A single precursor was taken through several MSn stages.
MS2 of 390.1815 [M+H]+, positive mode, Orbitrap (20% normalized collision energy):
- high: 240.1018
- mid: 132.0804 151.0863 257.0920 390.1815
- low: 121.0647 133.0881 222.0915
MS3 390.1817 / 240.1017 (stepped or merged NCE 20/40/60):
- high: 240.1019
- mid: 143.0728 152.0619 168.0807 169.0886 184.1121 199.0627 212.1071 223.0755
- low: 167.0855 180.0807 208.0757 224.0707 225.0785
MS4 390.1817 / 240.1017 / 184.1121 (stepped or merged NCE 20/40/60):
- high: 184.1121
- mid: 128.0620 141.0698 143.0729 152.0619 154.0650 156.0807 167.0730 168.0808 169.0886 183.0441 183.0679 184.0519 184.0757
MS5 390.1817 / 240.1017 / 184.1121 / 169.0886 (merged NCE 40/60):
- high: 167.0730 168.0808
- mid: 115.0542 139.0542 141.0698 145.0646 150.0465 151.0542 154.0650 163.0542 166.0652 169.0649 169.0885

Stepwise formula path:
C23H24N3O3+, minus C8H10N2O gives C15H14NO2+, minus C2O2 gives C13H14N+, minus CH3 gives C12H11N+
formula: C23H23N3O3
smiles: CC(=O)Nc1ccc(NC(=O)c2ccoc2CN2c3ccccc3CC2C)cc1
